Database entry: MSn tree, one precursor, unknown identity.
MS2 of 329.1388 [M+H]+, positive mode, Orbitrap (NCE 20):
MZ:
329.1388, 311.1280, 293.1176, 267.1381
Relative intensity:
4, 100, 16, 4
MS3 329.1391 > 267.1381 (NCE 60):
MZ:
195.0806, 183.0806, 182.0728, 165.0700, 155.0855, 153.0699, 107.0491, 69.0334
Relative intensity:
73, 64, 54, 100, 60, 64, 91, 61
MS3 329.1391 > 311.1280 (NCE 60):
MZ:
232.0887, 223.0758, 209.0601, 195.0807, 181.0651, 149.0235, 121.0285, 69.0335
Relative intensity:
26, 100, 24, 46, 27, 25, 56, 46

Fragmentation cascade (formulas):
C19H21O5+ -(CH2O3)-> C18H19O2+
C19H21O5+ -(H2O)-> C19H19O4+
formula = C19H20O5
class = Tetralins
smiles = CC1CC(=O)C2=C(CCC3(O)C2C(=O)c2cccc(O)c2C3O)C1
name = Panglimycin C
